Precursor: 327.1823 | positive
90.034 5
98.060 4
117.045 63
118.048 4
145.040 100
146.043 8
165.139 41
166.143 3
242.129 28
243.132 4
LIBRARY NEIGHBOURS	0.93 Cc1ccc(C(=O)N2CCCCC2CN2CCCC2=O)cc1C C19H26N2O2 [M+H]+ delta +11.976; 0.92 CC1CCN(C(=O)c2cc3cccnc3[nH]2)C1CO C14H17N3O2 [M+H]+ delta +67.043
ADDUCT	[M+H]+
CANDIDATE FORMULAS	C15H31FO2S2 (+0.2 ppm), C9H24FN8O2P (+2.0 ppm), C18H22N4O2 (+2.3 ppm), C14H30O6S (-3.9 ppm), C15H32ClO3P (-8.4 ppm); 33 CHNOPSFCl formulas within 10 ppm
FORMULA	C18H22N4O2
PRECURSOR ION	C18H23N4O2+
FRAGMENTS	165.139 C10H17N2+; 145.040 C8H5N2O+; 117.045 C7H5N2+
SMILES	O=C1CCCN1CC1CCCCN1C(=O)c1cc2cccn2cn1
INSTRUMENT	Bruker timsTOF Pro 2
COLLISION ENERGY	40 eV
CCS	175.4
